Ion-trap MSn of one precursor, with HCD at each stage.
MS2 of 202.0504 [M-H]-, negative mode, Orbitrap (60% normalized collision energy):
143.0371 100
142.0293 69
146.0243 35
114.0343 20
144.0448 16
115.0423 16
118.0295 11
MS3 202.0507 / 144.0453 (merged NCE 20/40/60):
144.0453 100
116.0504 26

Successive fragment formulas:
C11H8NO3-, minus C2H2O2 gives C9H6NO-
Q: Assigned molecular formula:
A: C11H9NO3
Q: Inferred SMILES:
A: COc1ccc2nccc(C(=O)O)c2c1
Q: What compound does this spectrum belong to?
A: Quininic acid
Q: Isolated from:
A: Abutilon theophrasti
